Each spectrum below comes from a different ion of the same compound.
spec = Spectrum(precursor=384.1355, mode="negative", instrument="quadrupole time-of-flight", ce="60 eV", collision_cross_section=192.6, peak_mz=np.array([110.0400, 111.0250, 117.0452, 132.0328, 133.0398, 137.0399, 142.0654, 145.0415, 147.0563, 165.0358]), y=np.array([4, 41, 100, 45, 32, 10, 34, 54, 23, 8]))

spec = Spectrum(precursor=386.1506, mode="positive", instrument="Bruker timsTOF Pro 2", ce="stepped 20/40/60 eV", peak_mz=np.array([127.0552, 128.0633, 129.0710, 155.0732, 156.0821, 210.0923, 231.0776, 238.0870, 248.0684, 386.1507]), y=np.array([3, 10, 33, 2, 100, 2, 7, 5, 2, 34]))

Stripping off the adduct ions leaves 385.1428 from 384.1355 as [M-H]-, 385.1433 from 386.1506 as [M+H]+.
{"formula": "C23H19N3O3", "fragments": "from the [M-H]- precursor, 145.0415 C8H5N2O-; 142.0654 C10H8N-; 133.0398 C7H5N2O-; 132.0328 C7H4N2O-; 117.0452 C7H5N2-", "smiles": "O=C1CN(C(=O)C2CC(=O)N(c3cccc4ccccc34)C2)c2ccccc2N1", "name": "4-[1-(naphthalen-1-yl)-5-oxopyrrolidine-3-carbonyl]-1,2,3,4-tetrahydroquinoxalin-2-one"}
